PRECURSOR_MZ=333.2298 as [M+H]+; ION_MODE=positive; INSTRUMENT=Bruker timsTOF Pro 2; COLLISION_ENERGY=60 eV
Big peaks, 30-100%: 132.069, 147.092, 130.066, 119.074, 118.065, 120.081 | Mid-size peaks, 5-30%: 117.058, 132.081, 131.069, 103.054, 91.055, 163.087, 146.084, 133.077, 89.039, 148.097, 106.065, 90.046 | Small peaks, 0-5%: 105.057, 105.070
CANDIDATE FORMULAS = C18H28N4O2 (+3.9 ppm), C15H32N4O2S (-6.2 ppm), C15H29F5N2 (-7.7 ppm), C17H32O6 (+7.9 ppm); 14 CHNOPSFCl formulas within 10 ppm
FORMULA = C18H28N4O2
FRAGMENTS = 147.092 C9H11N2+, 132.069 C8H8N2+, 130.066 C9H8N+
SMILES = C(C)(C(C)C)N1Cc2cccc(NCC(=O)NC(=O)NCC)c2C1
